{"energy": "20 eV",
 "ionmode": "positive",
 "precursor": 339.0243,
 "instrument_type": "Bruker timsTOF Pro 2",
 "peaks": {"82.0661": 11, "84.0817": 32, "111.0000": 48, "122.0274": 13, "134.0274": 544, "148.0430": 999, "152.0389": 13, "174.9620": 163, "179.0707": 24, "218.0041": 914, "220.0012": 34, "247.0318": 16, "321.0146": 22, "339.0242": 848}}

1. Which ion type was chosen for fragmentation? [M+H]+
2. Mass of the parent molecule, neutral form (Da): 338.0162
3. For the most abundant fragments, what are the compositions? 218.0041 C8H9ClNO2S+, 174.9620 C6H4ClO2S+, 148.0430 C5H10NO2S+, 134.0274 C4H8NO2S+, 111.0000 C6H4Cl+
4. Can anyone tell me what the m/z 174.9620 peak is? C6H4ClO2S+
5. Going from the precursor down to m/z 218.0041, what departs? C3H7NO2S
6. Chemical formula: C11H15ClN2O4S2
7. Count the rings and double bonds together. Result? 5
8. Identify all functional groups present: sulfonamide, benzene ring, aryl chloride
9. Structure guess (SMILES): O=S(=O)(NCCN1CCCS1(=O)=O)c1cccc(Cl)c1
